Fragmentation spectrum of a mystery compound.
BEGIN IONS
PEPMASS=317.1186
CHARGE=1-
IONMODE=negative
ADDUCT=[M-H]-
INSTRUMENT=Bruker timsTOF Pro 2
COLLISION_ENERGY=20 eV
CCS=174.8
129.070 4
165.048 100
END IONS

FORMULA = C16H19ClN4O
SMILES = O=C(NCCCn1cncn1)C1(c2cccc(Cl)c2)CCC1
